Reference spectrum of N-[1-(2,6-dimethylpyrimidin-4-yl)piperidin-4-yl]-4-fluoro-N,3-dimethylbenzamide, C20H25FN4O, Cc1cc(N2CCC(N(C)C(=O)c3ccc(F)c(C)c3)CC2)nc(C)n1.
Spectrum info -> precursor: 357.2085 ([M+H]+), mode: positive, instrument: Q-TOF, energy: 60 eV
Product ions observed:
    95.0608   3 [C5H7N2+]
    107.0607   8 [C6H7N2+]
    108.0685   7 [C6H8N2+]
    109.0452   20 [C7H6F+]
    136.0876   100
    137.0407   37 [C8H6FO+]
    162.1032   5
    190.1347   11
Ion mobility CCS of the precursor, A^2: 195.7
